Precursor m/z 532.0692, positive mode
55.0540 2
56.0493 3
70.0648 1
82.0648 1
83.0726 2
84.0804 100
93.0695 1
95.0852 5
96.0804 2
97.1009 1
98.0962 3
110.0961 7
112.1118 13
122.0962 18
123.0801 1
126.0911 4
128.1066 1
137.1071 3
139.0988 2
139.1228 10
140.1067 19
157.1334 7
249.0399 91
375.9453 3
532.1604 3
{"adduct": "[M+H]+", "formula": "C21H21F3IN3O2", "fragments": "249.0399 C13H6F3NO+, 157.1334 C8H17N2O+, 140.1067 C8H14NO+, 139.1228 C8H15N2+, 122.0962 C8H12N+, 112.1118 C7H14N+, 110.0961 C7H12N+, 84.0804 C5H10N+", "smiles": "O=C(c1ccc(F)c(F)c1Nc1ccc(I)cc1F)N1CC(O)(C2CCCCN2)C1", "name": "Cobimetinib", "instrument": "Orbitrap ID-X", "collision_energy": "NCE 30"}
